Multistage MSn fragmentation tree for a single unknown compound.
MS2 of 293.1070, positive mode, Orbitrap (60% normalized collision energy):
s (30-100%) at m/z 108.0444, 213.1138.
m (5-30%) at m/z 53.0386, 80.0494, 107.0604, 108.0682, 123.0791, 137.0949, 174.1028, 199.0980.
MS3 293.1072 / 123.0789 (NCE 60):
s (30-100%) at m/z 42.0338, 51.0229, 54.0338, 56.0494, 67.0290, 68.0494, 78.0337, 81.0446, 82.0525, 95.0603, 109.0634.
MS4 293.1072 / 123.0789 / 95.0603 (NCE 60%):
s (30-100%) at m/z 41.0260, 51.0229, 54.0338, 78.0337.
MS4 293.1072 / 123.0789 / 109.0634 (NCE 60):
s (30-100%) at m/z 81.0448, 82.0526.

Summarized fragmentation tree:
C13H17N4O2S+, minus C7H8NO2S gives C6H9N3+, minus CH2N gives C5H7N2+
C13H17N4O2S+, minus C7H8NO2S gives C6H9N3+, minus CH2 gives C5H7N3+
1. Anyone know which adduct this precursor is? [M+H]+
2. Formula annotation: C13H16N4O2S
3. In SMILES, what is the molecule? CCc1cc(NCc2ccc(S(C)(=O)=O)nc2)ncn1
